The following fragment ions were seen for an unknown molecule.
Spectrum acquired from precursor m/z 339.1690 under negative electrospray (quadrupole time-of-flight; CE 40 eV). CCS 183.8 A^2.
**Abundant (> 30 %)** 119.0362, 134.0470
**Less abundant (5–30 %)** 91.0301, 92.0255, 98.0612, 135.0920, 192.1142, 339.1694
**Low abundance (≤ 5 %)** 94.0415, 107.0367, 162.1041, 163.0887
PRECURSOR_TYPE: [M-H]-. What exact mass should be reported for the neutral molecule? 340.1760. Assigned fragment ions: 135.0920 C8H11N2-, 134.0470 C5H4N5-, 119.0362 C5H3N4-, 98.0612 C5H8NO-, 91.0301 C5H3N2-. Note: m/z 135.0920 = C8H11N2-. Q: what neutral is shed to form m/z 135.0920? C8H8N6O. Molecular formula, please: C16H20N8O. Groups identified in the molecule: lactam, pyrazole. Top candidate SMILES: c12ccc(NCC3CCC(=O)N(C)C3c3cnn(C)c3)nn1cnn2.
